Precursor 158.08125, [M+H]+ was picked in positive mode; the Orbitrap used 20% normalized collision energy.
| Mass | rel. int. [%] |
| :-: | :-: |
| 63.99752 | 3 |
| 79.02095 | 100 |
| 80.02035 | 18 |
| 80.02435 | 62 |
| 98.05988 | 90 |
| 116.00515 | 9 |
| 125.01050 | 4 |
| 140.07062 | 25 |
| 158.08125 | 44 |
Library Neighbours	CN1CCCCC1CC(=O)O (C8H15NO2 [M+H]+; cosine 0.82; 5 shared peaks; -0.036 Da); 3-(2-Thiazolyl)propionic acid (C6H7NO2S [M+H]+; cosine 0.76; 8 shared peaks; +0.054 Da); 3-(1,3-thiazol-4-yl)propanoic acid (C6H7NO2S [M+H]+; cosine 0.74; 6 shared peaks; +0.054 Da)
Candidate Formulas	C7H11NO3 (+0.5 ppm)
Formula	C7H11NO3
Precursor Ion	C7H12NO3+
Neutral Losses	H2O (water) to 140.07062; C2H4O2 (acetic acid) to 98.05988
Smiles	O=C(O)CC1CCCC(=O)N1
